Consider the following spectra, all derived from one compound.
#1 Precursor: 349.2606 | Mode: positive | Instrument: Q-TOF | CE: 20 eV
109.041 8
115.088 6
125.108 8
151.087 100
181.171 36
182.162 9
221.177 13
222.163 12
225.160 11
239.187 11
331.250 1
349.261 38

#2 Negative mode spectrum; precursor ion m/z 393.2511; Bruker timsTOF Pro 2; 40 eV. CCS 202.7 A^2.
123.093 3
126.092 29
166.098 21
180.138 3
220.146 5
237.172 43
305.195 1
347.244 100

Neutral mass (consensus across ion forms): 348.2533 from 349.2606 as [M+H]+, 348.2529 from 393.2511 as [M+HCOO]-
FORMULA	C19H32N4O2
FRAGMENTS	from the [M+H]+ precursor, 239.187 C12H23N4O+; 222.163 C12H20N3O+; 221.177 C12H21N4+; 181.171 C11H21N2+; 151.087 C8H11N2O+
SMILES	Cc1nn(C(C)C)cc1C(=O)NC(C)C(C)NC(=O)C1CCCCC1
